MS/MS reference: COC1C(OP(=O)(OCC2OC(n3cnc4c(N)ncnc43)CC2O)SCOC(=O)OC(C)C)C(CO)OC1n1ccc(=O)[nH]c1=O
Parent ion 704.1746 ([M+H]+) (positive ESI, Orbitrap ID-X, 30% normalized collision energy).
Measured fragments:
30-100%: 81.0332 [C5H5O+],136.0616 [C5H6N5+]
5-30%: 209.0211
0-5%: 111.0439 [C6H7O2+],112.9998,227.0318
